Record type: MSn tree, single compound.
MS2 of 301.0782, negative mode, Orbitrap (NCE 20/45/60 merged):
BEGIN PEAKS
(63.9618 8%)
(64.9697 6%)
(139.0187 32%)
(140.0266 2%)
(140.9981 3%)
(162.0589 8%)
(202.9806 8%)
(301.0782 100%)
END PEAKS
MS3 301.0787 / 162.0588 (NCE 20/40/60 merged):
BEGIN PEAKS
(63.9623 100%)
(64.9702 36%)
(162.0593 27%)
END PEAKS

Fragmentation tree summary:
C13H18ClN2O2S-, minus C7H6ClN gives C6H12NO2S-
{"adduct": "[M-H]-", "formula": "C13H19ClN2O2S", "name": "N-(5-chloro-2-methylphenyl)-1-azepanesulfonamide", "smiles": "c1cc(Cl)cc(NS(=O)(=O)N2CCCCCC2)c1C"}
